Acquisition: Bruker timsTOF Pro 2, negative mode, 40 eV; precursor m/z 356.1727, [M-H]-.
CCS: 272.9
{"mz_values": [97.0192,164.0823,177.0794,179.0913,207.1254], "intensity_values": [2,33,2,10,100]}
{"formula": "C18H23N5O3", "smiles": "COc1cc(CC(=O)N2CCC(c3cc(O)nc(N(C)C)n3)C2)ccn1"}
